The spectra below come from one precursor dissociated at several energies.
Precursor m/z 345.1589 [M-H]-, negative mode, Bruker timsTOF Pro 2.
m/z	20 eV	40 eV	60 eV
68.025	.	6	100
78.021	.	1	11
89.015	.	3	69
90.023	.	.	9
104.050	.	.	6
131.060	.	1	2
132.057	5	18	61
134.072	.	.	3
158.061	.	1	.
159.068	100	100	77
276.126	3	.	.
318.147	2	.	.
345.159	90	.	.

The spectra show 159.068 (C8H7N4-) as the strongest signal at low energy, with 68.025 (C2H2N3-) taking its place at high energy.
1. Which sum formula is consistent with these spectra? C18H18N8
2. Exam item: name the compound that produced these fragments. 3-cyclopropyl-N-({4-[(1H-1,2,4-triazol-1-yl)methyl]phenyl}methyl)-[1,2,4]triazolo[4,3-b]pyridazin-6-amine
3. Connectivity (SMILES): c1(C2CC2)nnc2ccc(NCc3ccc(Cn4cncn4)cc3)nn12
